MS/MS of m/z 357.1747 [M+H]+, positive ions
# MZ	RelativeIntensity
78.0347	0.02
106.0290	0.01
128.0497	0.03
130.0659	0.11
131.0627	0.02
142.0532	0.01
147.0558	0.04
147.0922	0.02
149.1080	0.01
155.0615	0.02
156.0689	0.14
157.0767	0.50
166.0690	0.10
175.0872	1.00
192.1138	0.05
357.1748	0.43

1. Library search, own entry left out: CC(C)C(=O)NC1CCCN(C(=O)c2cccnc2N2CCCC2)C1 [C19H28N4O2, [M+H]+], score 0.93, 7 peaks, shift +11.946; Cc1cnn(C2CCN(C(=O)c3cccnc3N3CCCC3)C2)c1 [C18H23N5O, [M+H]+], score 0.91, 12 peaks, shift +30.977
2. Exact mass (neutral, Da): 356.1671
3. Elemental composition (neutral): C19H24N4OS
4. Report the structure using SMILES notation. C1CCCc2sc(CCNC(=O)c3cccnc3N3CCCC3)nc21
5. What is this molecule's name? 2-(pyrrolidin-1-yl)-N-[2-(4,5,6,7-tetrahydro-1,3-benzothiazol-2-yl)ethyl]pyridine-3-carboxamide
6. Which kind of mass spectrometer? Bruker timsTOF Pro 2
7. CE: stepped 20/40/60 eV
8. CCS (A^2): 189.4
